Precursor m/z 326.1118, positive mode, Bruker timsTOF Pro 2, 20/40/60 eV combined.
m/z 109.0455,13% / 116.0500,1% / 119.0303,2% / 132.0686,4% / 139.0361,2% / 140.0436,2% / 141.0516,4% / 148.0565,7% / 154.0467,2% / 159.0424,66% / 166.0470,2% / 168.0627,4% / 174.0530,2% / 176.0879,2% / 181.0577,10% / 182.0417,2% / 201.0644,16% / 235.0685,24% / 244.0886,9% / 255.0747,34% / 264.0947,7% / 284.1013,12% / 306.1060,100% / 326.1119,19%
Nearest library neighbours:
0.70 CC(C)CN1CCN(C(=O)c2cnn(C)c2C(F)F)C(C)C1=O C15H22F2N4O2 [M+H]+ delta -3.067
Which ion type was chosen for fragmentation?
[M+H]+
Possible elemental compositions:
C15H14F3N3O2 (+2.2 ppm), C17H15N3O4 (-5.3 ppm), C12H23NO5S2 (+8.5 ppm), C21H12FN3 (+9.2 ppm), C8H19F3N3O5P (+9.5 ppm); 59 CHNOPSFCl formulas within 10 ppm
Formula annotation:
C15H14F3N3O2
Which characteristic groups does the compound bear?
amide, benzene ring, trifluoromethyl
Compound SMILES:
FC(F)(F)c1cccc(Cc2noc(C3CN(C(C)=O)C3)n2)c1
